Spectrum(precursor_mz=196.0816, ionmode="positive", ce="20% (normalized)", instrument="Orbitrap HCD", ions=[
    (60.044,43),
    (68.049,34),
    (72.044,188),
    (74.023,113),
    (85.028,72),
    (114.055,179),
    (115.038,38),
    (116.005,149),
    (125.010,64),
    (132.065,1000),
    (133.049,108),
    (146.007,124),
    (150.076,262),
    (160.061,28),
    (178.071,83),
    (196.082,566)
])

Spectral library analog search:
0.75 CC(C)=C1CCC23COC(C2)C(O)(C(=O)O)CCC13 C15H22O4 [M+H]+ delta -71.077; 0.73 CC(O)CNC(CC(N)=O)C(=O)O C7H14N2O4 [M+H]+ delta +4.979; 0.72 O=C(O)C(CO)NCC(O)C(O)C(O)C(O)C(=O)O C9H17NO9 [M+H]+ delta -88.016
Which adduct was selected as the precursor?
[M+H]+
Formulas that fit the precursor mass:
C6H13NO6 (+0.2 ppm), C7H17NOS2 (-4.3 ppm)
What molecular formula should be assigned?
C6H13NO6
Peak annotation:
150.076 C5H12NO4+, 132.065 C5H10NO3+, 114.055 C5H8NO2+, 74.023 C2H4NO2+, 72.044 C3H6NO+
NP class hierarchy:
Amino acids and Peptides; Small peptides; Aminoacids
Which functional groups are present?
carboxylic acid; alcohol; primary amine
Please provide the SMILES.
NC(C(=O)O)C(O)C(O)C(O)CO
Exam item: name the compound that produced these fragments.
D-Glucosaminic acid
Has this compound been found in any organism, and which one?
Phaseolus vulgaris
